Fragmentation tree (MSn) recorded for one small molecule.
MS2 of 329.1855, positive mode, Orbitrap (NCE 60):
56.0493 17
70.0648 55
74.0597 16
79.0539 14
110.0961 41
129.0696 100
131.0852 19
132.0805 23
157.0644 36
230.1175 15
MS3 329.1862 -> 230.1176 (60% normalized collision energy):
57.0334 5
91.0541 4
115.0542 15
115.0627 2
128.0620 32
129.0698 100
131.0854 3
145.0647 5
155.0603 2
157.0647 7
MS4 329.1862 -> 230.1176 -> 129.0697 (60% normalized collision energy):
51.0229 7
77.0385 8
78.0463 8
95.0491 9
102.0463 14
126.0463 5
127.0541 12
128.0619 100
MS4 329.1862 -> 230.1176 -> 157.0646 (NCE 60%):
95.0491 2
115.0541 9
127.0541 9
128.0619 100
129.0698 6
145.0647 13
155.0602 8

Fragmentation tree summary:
C19H25N2O3+ -(C5H9NO)-> C14H16NO2+ -(C4H7NO2)-> C10H9+
C19H25N2O3+ -(C5H9NO)-> C14H16NO2+ -(C3H7NO)-> C11H9O+
Adduct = [M+H]+
Formula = C19H24N2O3
Smiles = CN(CC(O)CN1C(=O)CC2(CCc3ccccc32)C1=O)C1CC1
